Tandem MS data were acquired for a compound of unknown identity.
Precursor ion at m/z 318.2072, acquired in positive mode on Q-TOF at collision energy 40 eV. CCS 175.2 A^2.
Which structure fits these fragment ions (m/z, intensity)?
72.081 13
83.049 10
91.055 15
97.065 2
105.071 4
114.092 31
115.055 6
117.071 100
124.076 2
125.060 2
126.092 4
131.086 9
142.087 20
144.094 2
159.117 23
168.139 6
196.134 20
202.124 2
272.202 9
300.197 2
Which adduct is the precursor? [M+H]+
Which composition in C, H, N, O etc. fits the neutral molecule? C19H27NO3
Compound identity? 5-(4,4-dimethyl-2-phenylpyrrolidin-1-yl)-3,3-dimethyl-5-oxopentanoic acid
Q: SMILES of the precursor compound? CC(C)(CC(=O)O)CC(=O)N1CC(C)(C)CC1c1ccccc1
